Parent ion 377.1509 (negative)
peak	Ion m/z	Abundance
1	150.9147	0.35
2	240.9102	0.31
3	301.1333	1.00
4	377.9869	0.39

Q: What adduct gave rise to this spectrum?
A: [M-H]-
Q: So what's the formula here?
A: C22H22N2O4
Q: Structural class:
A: Benzenoids > Benzene and substituted derivatives > Diphenylmethanes
Q: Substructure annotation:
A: carboxylic acid, methoxy, benzene ring, pyrimidine
Q: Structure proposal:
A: COC(c1ccccc1)(c1ccccc1)C(Oc1nc(C)cc(C)n1)C(=O)O
Q: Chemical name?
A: Ambrisentan
Q: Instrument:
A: Orbitrap ID-X
Q: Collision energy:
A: NCE 15/20/60 merged
